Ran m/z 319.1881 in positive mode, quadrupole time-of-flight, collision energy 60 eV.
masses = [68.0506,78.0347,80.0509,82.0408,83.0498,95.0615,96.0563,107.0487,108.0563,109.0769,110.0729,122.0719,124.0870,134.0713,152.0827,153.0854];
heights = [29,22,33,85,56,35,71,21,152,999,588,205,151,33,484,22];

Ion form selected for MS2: [M+H]+
Give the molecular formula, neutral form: C15H22N6O2
Report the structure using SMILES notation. Cc1n[nH]c(C)c1CC(=O)N(C)CC1OCCC1c1ncn[nH]1
